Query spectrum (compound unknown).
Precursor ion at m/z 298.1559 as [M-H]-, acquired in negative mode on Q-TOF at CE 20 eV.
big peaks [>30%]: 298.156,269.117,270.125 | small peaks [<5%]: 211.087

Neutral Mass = 299.1634
Precursor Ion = C17H20N3O2-
Formula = C17H21N3O2
Rdbe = 9
Groups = amide; benzene ring; pyrazole
Smiles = [nH]1nc(C(=O)N(C)CC2(c3ccccc3)CC2)cc1OCC
